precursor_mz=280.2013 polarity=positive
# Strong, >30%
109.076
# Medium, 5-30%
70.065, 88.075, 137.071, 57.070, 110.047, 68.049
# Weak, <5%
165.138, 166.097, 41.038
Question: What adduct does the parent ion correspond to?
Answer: [M+H]+
Question: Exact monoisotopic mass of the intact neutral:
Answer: 279.1947
Question: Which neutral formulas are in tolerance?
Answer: C10H26ClN7 (+0.7 ppm), C15H25N3O2 (-2.3 ppm), C8H22FN9O (+3.2 ppm), C8H25N9S (-4.8 ppm)
Question: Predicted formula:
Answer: C15H25N3O2
Question: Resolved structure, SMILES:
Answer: Cc1nn(CC(C)C)c(C)c1CC(=O)N1CC(C)(O)C1
Question: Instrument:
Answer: Orbitrap ID-X
Question: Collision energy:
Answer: 60% (normalized)
